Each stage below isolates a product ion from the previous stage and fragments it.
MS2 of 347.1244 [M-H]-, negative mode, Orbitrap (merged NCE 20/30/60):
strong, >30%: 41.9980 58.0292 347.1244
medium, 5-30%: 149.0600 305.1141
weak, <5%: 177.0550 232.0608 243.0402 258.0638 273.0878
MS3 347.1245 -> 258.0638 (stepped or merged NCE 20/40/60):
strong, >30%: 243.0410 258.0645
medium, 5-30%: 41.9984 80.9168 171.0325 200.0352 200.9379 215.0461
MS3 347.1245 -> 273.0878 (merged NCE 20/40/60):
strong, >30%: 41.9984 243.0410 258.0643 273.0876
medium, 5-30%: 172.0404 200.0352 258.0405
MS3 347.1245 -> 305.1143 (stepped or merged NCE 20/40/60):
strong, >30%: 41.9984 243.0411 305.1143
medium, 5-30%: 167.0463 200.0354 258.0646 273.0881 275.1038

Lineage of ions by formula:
C17H19N2O6- -(C3H6O2)-> C14H13N2O4-
C17H19N2O6- -(C2H2O)-> C15H17N2O5-
Question: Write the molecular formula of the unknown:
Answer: C17H20N2O6
Question: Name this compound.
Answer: methyl 3-acetyl-4-(3,4-dimethoxyphenyl)-6-methyl-2-oxo-1,2,3,4-tetrahydropyrimidine-5-carboxylate
Question: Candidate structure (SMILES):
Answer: COC(=O)C1=C(C)NC(=O)N(C(C)=O)C1c1ccc(OC)c(OC)c1
